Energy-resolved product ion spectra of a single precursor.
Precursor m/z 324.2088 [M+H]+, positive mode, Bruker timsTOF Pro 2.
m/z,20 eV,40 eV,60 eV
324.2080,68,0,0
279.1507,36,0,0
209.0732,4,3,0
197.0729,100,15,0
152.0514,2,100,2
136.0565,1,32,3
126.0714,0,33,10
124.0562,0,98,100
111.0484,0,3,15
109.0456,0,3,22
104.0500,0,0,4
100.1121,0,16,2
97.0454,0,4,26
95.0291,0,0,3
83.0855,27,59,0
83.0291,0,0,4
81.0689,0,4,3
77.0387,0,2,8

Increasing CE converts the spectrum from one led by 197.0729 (C9H10FN2O2+) to one led by 124.0562 (C7H7FN+).
FRAGMENTS	279.1507 C15H20FN2O2+; 197.0729 C9H10FN2O2+; 152.0514 C8H7FNO+; 136.0565 C8H7FN+; 126.0714 C7H9FN+; 124.0562 C7H7FN+; 111.0484 C6H6FN+; 109.0456 C7H6F+
FORMULA	C17H26FN3O2
SMILES	CCC(CC)(CNC(=O)C(=O)Nc1ccc(F)c(C)c1)N(C)C
NAME	N-[2-(dimethylamino)-2-ethylbutyl]-N'-(4-fluoro-3-methylphenyl)ethanediamide
